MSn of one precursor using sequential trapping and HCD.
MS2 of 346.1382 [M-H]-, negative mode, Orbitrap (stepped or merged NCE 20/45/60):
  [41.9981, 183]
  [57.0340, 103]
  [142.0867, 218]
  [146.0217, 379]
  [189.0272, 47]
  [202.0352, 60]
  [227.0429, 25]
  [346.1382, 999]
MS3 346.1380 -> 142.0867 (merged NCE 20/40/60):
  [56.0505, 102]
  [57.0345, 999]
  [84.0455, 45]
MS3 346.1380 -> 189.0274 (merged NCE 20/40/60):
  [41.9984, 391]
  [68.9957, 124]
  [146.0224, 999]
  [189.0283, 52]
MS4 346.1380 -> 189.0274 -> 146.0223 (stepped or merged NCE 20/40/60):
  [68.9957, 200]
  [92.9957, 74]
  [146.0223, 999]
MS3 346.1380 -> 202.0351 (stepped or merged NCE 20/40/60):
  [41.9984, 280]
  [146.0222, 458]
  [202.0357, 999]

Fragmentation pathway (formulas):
C15H19F3N3O3- -(C8H7F3N2O)-> C7H12NO2-
C15H19F3N3O3- -(C5H16FNO3)-> C10H3F2N2-
C15H19F3N3O3- -(C4H15FNO3)-> C11H4F2N2-
1. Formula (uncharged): C15H20F3N3O3
2. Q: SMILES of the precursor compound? CC1COCC(CO)(CNC(=O)c2ccnc(C(F)(F)F)c2)N1C
